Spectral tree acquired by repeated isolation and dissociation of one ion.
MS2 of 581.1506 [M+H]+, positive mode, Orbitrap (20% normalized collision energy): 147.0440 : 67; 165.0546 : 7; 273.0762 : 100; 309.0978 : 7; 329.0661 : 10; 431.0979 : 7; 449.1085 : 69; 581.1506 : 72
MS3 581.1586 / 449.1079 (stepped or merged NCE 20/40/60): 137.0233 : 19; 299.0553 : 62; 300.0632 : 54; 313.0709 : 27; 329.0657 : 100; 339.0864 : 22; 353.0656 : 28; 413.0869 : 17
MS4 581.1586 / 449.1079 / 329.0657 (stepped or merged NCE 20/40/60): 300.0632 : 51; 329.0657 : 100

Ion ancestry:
C26H29O15+, minus C5H8O4 gives C21H21O11+, minus C4H8O4 gives C17H13O7+
Q: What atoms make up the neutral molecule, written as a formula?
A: C26H28O15
Q: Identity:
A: 2''-O-beta-D-Xylopyranosylorientin
Q: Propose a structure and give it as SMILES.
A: O=c1cc(-c2ccc(O)c(O)c2)oc2c(C3OC(CO)C(O)C(O)C3OC3OCC(O)C(O)C3O)c(O)cc(O)c12
Q: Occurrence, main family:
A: Ranunculaceae
